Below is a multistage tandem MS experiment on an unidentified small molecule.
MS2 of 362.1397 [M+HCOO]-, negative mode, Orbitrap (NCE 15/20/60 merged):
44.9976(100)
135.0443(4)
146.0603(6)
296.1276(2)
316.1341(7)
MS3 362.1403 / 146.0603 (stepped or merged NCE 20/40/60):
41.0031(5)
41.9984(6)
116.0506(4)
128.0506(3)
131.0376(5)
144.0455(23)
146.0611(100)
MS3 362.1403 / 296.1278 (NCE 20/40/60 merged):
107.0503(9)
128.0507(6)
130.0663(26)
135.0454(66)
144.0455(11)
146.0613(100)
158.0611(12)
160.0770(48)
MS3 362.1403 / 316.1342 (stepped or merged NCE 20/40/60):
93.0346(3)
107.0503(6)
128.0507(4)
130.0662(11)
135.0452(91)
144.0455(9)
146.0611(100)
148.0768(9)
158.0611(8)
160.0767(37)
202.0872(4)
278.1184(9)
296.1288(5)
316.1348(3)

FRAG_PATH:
C19H21FNO5-, minus C10H13FO4 gives C9H8NO-
C19H21FNO5-, minus CH3FO2 gives C18H18NO3-
C19H21FNO5-, minus CH2O2 gives C18H19FNO3-
Suggest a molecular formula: C18H20FNO3
Deduced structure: O=C(CCc1ccccc1F)NCC1(O)CCCc2occc21
